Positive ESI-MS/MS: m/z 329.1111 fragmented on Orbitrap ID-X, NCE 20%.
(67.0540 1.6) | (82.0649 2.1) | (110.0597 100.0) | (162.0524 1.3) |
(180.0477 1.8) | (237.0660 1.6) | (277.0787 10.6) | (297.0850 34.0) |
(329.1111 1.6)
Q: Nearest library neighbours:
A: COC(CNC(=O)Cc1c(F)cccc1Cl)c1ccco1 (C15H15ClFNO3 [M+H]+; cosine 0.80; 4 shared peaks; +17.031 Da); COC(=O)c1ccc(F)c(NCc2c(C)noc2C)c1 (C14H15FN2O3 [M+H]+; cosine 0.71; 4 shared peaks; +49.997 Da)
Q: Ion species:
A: [M+H]+
Q: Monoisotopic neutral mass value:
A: 328.1035
Q: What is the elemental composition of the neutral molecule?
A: C15H15F3N2O3
Q: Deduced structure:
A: COC(CNC(=O)Nc1ccccc1C(F)(F)F)c1ccco1
